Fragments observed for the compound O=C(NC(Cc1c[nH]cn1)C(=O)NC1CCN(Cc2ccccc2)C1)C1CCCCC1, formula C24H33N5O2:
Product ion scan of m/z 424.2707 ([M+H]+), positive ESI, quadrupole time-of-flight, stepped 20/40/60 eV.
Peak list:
Abundant, > 30 %: m/z 424.2720 [C24H34N5O2+], 110.0722 [C5H8N3+]
Less abundant, 5–30 %: m/z 177.1395 [C11H17N2+], 220.1451 [C12H18N3O+], 91.0553 [C7H7+], 314.1984 [C17H24N5O+], 248.1399 [C13H18N3O2+]
Low abundance, ≤ 5 %: m/z 406.2609 [C24H32N5O+]
